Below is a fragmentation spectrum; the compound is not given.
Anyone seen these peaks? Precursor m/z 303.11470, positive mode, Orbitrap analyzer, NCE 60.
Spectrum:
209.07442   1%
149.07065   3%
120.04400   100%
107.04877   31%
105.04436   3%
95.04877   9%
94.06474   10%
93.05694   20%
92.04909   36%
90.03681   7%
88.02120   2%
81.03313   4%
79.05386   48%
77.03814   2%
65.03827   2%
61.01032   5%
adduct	[M+H]+
formula	C16H18N2O2S
smiles	O=C(Cc1cccnc1)N1CCSC(c2ccco2)CC1
